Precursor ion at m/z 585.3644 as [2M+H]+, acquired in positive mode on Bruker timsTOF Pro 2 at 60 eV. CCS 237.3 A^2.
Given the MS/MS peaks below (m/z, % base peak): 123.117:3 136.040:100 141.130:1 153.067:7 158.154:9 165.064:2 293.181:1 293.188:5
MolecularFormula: C16H24N2O3. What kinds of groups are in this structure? amide; pyridine. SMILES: O=c1cc(C)c(C(=O)NCC2CCOC2C(C)(C)C)c[nH]1.
